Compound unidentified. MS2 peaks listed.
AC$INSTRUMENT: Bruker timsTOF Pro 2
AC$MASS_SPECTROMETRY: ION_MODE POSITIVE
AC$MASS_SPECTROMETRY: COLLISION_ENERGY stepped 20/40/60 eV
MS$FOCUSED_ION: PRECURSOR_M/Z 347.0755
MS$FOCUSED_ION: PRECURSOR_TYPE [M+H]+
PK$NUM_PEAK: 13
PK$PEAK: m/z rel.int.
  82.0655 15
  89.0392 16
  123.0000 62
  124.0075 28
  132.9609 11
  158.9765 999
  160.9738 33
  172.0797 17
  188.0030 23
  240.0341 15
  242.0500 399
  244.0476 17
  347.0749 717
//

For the [M+H]+ case the neutral comes to 347.0755 - 1.0073 = 346.0682 Da.
Accurate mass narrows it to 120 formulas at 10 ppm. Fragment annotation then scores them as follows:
C10H17ClF2N4O3S +1.2 ppm, 100%
C12H19N4O2PS2 -1.4 ppm, 100%
C9H17F2N4O4PS +1.7 ppm, 100%
C13H19ClN4OS2 -1.9 ppm, 100%
C15H20Cl2N2OS +2.6 ppm, 98%
C12H19N4O2PS2 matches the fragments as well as C15H20Cl2N2OS; still, the formula is C15H20Cl2N2OS (+2.6 ppm, RDBE 6).
Annotated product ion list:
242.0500 C12H14Cl2N+, loss of C3H7NOS
158.9765 C7H5Cl2+, loss of C8H16N2OS
123.0000 C7H4Cl+, loss of C8H17ClN2OS
Substructures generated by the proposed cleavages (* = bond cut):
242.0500 *C1CCN(Cc2cc(Cl)cc(Cl)c2)CC1
158.9765 *Cc1cc(Cl)cc(Cl)c1
So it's c1c(Cl)cc(Cl)cc1CN1CCC(NC(=O)CSC)CC1, which fits C15H20Cl2N2OS.
